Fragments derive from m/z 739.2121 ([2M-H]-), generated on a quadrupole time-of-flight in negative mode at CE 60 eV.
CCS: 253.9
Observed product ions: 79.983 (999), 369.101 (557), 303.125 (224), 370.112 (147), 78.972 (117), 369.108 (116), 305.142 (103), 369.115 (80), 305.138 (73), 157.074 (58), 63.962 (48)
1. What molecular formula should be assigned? C18H18N4O3S
2. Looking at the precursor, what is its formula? C36H35N8O6S2-
3. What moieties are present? amide; sulfonamide; benzene ring; pyrazole
4. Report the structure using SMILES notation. NS(=O)(=O)Cc1ccc(NC(=O)c2cnn(Cc3ccccc3)c2)cc1
